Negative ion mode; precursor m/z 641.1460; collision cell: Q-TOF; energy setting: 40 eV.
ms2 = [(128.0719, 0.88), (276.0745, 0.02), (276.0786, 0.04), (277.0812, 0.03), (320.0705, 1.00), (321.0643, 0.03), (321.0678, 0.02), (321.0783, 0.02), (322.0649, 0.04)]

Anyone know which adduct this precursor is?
[2M-H]-
Molecular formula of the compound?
C16H16ClNO4
PRECURSOR_FORMULA:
C32H31Cl2N2O8-
Which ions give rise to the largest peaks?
320.0705 C16H15ClNO4-; 276.0786 C15H15ClNO2-; 128.0719 C6H10NO2-
Q: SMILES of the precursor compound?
O=C(Cc1coc2cc(Cl)ccc12)NC(CC1CC1)C(=O)O
